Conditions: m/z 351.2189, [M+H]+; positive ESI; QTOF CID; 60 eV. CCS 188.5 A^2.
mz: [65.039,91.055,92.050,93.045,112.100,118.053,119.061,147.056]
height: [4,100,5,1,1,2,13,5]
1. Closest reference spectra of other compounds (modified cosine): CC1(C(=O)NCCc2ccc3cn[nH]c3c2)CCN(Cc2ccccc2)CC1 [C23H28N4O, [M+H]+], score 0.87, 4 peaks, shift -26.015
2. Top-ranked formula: C21H26N4O
3. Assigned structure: CC1CN(Cc2ccccc2)CCN(C(=O)c2cnc(C3CC3)nc2)C1
4. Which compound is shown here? 1-benzyl-4-(2-cyclopropylpyrimidine-5-carbonyl)-6-methyl-1,4-diazepane
